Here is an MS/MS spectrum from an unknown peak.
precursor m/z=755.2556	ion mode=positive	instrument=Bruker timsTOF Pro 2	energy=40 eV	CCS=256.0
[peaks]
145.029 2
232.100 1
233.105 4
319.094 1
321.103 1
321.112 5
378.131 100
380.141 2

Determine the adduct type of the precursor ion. [2M+H]+
Which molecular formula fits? C20H18F3NO3
Which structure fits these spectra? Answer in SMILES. CCc1cc2c(CN(C)Cc3cc(F)c(F)c(F)c3)cc(=O)oc2cc1O
Identify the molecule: 6-ethyl-7-hydroxy-4-({methyl[(3,4,5-trifluorophenyl)methyl]amino}methyl)-2H-chromen-2-one
